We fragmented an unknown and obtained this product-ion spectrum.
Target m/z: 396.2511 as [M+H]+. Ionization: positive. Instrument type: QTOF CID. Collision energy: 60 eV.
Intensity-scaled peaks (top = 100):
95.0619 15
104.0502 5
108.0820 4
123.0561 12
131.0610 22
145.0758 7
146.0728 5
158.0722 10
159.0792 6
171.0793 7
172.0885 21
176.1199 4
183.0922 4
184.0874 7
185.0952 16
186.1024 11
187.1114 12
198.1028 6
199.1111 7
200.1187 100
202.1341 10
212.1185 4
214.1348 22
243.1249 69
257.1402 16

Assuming [M+H]+, what neutral mass results? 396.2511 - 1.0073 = 395.2438 Da.
Against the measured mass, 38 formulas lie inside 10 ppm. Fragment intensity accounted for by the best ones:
C23H32F3NO +0.6 ppm, 77%
C21H29N7O +1.2 ppm, 100%
C18H30FN7O2 -1.7 ppm, 74%
C25H33NO3 -5.6 ppm, 80%
C21H34FN3OS +8.0 ppm, 95%
Formula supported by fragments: C21H29N7O, +1.2 ppm, RDBE 11.
Identify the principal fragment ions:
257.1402 C14H17N4O+, loss of C7H13N3
243.1249 C13H15N4O+, loss of C8H15N3
214.1348 C13H16N3+, loss of C8H14N4O
200.1187 C12H14N3+, loss of C9H16N4O
186.1024 C11H12N3+, loss of C10H18N4O
172.0885 C10H10N3+, loss of C11H20N4O
131.0610 C8H7N2+, loss of C13H23N5O
123.0561 C6H7N2O+, loss of C15H23N5
95.0619 C5H7N2+, loss of C16H23N5O
Cleaved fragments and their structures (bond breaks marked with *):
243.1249 *CC(=O)N1CC2(CN(C)CC2c2ccnc(*)n2)C1
172.0885 *CC(*)c1ccnc(N2CCCC2)n1
123.0561 *C(=O)Cc1cncn1C
95.0619 *Cc1cncn1C
Formula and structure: C21H29N7O; C1CCN(c2nccc(C3CN(C)CC34CN(C(=O)Cc3cncn3C)C4)n2)C1
